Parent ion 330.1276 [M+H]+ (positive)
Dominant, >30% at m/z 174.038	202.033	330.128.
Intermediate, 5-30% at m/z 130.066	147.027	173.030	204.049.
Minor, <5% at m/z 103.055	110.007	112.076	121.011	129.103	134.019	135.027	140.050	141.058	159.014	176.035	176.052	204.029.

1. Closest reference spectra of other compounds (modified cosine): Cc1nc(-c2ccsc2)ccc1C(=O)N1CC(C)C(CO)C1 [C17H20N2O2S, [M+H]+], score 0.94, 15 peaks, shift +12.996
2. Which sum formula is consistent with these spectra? C17H19N3O2S
3. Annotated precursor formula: C17H20N3O2S+
4. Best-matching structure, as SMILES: Cc1nc(-c2ccsc2)ccc1C(=O)N1CCC(C(N)=O)CC1
5. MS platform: Bruker timsTOF Pro 2
6. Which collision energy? stepped 20/40/60 eV
7. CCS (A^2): 181.0
